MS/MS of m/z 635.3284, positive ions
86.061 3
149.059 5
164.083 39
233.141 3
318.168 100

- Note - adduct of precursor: [2M+H]+
- Mass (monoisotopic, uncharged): 317.1600
- From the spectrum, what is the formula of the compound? C14H19N7O2
- Fragmentation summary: 318.168 C14H20N7O2+; 233.141 C12H17N4O+; 164.083 C8H10N3O+; 86.061 C4H8NO+
- Report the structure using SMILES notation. OC1CN(C(=O)Nc2ccc(N(C)C)nc2)CC1n1ccnn1
- Annotated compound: rac-(3R,4R)-N-[6-(dimethylamino)pyridin-3-yl]-3-hydroxy-4-(1H-1,2,3-triazol-1-yl)pyrrolidine-1-carboxamide
- MS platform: Bruker timsTOF Pro 2
- Energy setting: 20/40/60 eV combined
- CCS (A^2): 290.6
